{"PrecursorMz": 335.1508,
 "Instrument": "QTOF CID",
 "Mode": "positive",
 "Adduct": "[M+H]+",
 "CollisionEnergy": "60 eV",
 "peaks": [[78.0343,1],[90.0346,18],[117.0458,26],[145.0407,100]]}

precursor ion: C19H19N4O2+
fragments: 145.0407 C8H5N2O+, 117.0458 C7H5N2+, 90.0346 C6H4N+
formula: C19H18N4O2
smiles: CN(C(=O)c1cnn2ccccc12)C1CCN(c2ccccc2)C1=O
